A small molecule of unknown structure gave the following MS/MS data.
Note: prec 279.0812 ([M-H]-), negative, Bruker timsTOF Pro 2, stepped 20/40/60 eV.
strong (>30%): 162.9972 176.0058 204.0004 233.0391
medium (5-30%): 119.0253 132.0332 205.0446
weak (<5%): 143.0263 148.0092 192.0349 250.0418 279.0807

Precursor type [M-H]-; M(neutral) = 279.0812 + 1.0073 = 280.0885 Da.
A 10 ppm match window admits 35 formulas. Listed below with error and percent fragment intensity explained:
C7H15F3N2O6 +0.9 ppm, 89%
C13H16N2O3S +1.1 ppm, 97%
C12H18ClFO4 +2.5 ppm, 89%
C11H18FO5P +3.2 ppm, 82%
Formula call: C13H16N2O3S | +1.1 ppm | RDBE 7
Can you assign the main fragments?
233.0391 C11H9N2O2S-, loss of ethanol (C2H6O)
204.0004 C9H4N2O2S-, loss of C4H11O
176.0058 C8H4N2OS-, loss of C5H11O2
162.9972 C7H3N2OS-, loss of C6H12O2
132.0332 C7H4N2O-, loss of C6H11O2S
Annotation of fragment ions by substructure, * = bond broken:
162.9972 *Oc1ccc2nc(S*)[nH]c2c1
132.0332 *Oc1ccc2nc(*)[nH]c2c1
Solution: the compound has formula C13H16N2O3S and SMILES CCOC(=O)CSc1nc2ccc(OCC)cc2[nH]1.
